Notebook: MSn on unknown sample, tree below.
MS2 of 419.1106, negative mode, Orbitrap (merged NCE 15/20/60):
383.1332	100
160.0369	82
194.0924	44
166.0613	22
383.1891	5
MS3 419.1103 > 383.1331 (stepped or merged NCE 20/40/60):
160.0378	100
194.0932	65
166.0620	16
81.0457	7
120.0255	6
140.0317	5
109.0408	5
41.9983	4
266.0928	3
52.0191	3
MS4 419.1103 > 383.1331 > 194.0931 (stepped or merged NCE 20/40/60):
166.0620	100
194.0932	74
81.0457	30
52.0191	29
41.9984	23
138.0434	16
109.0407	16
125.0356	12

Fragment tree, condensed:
C17H19ClF3N4O3- -(ClH)-> C17H18F3N4O3- -(C8H6F3NO)-> C9H12N3O2-
{"adduct": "[M+Cl]-", "formula": "C17H19F3N4O3", "smiles": "CN1C(=O)NC2(CCN(CC(=O)Nc3ccccc3C(F)(F)F)CC2)C1=O"}
